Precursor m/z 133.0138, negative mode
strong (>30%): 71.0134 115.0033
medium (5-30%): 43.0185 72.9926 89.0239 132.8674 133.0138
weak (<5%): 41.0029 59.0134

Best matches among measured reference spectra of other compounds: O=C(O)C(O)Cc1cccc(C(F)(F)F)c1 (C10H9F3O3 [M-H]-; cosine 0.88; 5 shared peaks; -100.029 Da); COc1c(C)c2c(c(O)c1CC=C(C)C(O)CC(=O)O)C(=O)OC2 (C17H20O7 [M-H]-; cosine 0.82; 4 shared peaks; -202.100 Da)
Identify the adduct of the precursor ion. [M-H]-
Deduce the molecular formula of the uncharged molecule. C4H6O5
Main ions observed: 115.0033 C4H3O4-, 89.0239 C3H5O3-, 72.9926 C2HO3-, 71.0134 C3H3O2-, 43.0185 C2H3O-
Instrument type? Orbitrap ID-X
CE: NCE 30%
